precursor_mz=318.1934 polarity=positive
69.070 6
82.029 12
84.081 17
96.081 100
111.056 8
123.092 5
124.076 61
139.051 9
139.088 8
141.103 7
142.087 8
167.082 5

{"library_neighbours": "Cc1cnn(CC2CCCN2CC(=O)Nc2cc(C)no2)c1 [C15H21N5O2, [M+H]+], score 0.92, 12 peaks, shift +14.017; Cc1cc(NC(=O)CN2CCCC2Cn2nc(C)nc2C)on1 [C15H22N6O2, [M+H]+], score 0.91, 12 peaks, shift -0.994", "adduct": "[M+H]+", "formula": "C16H23N5O2", "fragments": "124.076 C7H10NO+, 96.081 C6H10N+, 84.081 C5H10N+", "smiles": "Cc1cc(NC(=O)CN2CCCC2Cn2nc(C)cc2C)on1", "instrument": "Bruker timsTOF Pro 2", "collision_energy": "40 eV", "ccs": "176.7"}
